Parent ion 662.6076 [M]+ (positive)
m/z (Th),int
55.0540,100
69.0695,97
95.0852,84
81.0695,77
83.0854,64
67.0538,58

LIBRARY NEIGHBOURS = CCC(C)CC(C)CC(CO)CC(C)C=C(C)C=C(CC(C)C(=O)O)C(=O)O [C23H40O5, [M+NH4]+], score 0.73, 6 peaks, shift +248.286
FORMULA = C42H80NO4+
PRECURSOR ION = C42H80NO4+
FRAGMENTS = 95.0852 C7H11+; 83.0854 C6H11+; 81.0695 C6H9+; 69.0695 C5H9+; 55.0540 C4H7+
NAME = 2,3-di(octadec-9-enoyloxy)propyl-trimethylazanium
SMILES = C(CC)CCCCCC=CCCCCCCCC(=O)OCC(C[N+](C)(C)C)OC(=O)CCCCCCCC=CCCCCCCCC
INSTRUMENT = Orbitrap ID-X
COLLISION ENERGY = 60% (normalized)
